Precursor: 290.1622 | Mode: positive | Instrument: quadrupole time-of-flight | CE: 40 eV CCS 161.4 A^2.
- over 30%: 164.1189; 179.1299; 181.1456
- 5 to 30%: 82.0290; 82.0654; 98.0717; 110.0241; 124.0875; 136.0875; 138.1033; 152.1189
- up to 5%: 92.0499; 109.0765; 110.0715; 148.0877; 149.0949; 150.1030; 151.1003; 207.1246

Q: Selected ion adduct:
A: [M+H]+
Q: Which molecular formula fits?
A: C14H19N5O2
Q: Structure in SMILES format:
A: CCc1nc(C2CCN(C(=O)Cc3ccon3)CC2)n[nH]1
